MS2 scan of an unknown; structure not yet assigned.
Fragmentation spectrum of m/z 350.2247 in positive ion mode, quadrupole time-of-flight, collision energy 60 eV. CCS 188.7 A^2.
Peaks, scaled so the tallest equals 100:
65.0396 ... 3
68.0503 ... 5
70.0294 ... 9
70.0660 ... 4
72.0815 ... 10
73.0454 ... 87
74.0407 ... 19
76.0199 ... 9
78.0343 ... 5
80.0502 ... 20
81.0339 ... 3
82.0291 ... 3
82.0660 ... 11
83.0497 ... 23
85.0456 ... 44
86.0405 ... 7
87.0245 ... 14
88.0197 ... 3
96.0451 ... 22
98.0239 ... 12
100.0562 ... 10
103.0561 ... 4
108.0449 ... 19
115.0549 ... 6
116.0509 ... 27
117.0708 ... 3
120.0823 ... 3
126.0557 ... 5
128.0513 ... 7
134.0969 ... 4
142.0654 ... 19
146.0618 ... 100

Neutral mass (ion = [M+H]+): 350.2247 - 1.0073 = 349.2174 Da.
With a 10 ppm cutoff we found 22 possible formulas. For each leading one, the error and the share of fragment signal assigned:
C16H29F2N3O3 -0.8 ppm, 91%
C17H33FNO3P -2.2 ppm, 91%
C19H28FN3O2 +2.5 ppm, 100%
C18H33ClFNO2 -2.8 ppm, 85%
C16H32FN3O2S -7.2 ppm, 91%
Going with C19H28FN3O2 here - most fragments fit it, +2.5 ppm off, RDBE 7.
Peak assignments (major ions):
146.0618 C6H9FNO2+, loss of C13H20N2
116.0509 C5H7FNO+, loss of C14H22N2O
85.0456 C5H6F+, loss of C14H23N3O2
83.0497 C5H7O+, loss of C14H22FN3O
73.0454 C4H6F+, loss of C15H23N3O2
Observed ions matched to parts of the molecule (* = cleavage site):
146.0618 *C(=O)N1CCC(F)(CO)C1
116.0509 *N1CCC(F)(CO)C1
The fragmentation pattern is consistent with Cc1ccc(C(CNC(=O)N2CCC(F)(CO)C2)N2CCCC2)cc1, formula C19H28FN3O2.
